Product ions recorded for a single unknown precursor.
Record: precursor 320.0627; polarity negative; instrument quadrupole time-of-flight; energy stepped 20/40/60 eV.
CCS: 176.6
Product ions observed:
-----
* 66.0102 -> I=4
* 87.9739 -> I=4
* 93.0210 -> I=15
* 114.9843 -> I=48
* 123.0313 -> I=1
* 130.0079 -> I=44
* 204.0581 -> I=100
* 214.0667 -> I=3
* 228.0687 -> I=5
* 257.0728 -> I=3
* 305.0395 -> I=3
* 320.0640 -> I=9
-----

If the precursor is [M-H]-, then M = 320.0627 + 1.0073 = 321.0700 Da.
For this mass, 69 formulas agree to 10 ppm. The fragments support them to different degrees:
C14H16N3O2PS -0.3 ppm, 100%
C13H12FN5O2S +1.3 ppm, 100%
C16H11N5OS +4.8 ppm, 100%
Fragment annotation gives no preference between C13H12FN5O2S and C16H11N5OS; C13H12FN5O2S is the formula (+1.3 ppm, RDBE 10).
The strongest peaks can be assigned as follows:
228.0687 C11H7FN5-, loss of C2H4O2S
130.0079 C3H4N3OS-, loss of C10H7FN2O
66.0102 C2N3-, loss of C11H11FN2O2S
Here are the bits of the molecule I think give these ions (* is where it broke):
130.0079 *n1cnnc1S(C)=O
66.0102 *c1nncn1*
The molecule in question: 3-(3-fluoro-4-methylphenyl)-5-[(3-methanesulfinyl-4H-1,2,4-triazol-4-yl)methyl]-1,2,4-oxadiazole (C13H12FN5O2S), SMILES Cc1ccc(-c2noc(Cn3cnnc3S(C)=O)n2)cc1F.
